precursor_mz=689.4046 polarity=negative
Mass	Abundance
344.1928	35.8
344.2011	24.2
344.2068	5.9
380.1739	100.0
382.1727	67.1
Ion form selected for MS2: [2M-H]-. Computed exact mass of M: 345.2052. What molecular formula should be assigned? C19H27N3O3. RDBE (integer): 8. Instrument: Bruker timsTOF Pro 2. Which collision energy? 20 eV. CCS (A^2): 259.6.
